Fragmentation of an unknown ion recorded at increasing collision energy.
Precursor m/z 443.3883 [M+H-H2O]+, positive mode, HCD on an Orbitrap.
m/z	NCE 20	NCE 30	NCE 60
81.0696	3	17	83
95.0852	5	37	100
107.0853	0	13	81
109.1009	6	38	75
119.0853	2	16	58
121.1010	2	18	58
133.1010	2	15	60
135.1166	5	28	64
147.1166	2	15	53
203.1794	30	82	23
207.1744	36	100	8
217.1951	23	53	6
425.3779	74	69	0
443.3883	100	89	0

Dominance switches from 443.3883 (C30H51O2+) to 95.0852 (C7H11+) across the collision energy range.
{"formula": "C30H52O3", "class": "Triterpenoids", "np_class": "Terpenoids > Triterpenoids > Dammarane and Protostane triterpenoids", "smiles": "CC(C)=CCCC(C)(O)C1CCC2(C)C1C(O)CC1C3(C)CCC(O)C(C)(C)C3CCC12C", "name": "Protopanaxadiol", "main_family": "Betulaceae"}
